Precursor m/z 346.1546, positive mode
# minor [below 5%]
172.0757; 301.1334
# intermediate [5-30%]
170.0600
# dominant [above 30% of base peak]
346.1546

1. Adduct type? [M+H]+
2. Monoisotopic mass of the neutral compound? 345.1477
3. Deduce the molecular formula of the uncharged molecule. C21H19N3O2
4. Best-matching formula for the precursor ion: C21H20N3O2+
5. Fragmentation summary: 170.0600 C11H8NO+
6. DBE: 14
7. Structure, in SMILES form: Cc1ccnc2ccc(C(=O)N3Cc4ccccc4CC3C(N)=O)cc12
8. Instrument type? Orbitrap ID-X
9. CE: NCE 20
